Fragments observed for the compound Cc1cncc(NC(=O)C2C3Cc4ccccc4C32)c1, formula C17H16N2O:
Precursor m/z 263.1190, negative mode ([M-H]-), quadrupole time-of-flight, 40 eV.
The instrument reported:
Product m/z	relative abundance	Annotation
107.061	100	C6H7N2-
114.049	2	C9H6-
127.055	8	C10H7-
128.064	3	C10H8-
129.070	47	C10H9-
155.049	4	C11H7O-
